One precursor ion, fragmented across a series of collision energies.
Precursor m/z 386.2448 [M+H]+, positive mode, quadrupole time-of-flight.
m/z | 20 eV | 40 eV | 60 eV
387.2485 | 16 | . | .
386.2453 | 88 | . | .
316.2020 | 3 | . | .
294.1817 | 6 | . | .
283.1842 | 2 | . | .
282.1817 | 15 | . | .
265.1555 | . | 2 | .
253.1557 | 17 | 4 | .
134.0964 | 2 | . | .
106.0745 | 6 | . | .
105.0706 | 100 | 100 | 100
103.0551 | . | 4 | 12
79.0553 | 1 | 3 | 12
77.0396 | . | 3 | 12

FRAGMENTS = 282.1817 C14H24N3O3+, 253.1557 C13H21N2O3+, 105.0706 C8H9+, 103.0551 C8H7+, 79.0553 C6H7+, 77.0396 C6H5+
FORMULA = C22H31N3O3
SMILES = Cc1ccc(CN2CC(C(=O)N3CCC(NC(=O)C(C)C)CC3)CC2=O)cc1
